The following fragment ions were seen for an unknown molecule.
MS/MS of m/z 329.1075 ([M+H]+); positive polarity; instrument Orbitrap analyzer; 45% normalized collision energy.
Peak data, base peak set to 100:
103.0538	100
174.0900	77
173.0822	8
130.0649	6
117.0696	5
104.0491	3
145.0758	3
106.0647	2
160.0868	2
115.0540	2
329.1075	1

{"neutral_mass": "328.0994", "precursor_ion": "C16H17N4O2S+", "fragments": "174.0900 C9H10N4+; 173.0822 C9H9N4+", "formula": "C16H16N4O2S", "rdbe": "11", "groups": "sulfonamide, benzene ring", "smiles": "c1cc(S(=O)(=O)Nn2nnc(-c3ccccc3)c2C)ccc1C", "name": "4-methyl-N-(5-methyl-4-phenyl-1H-1,2,3-triazol-1-yl)benzenesulfonamide"}
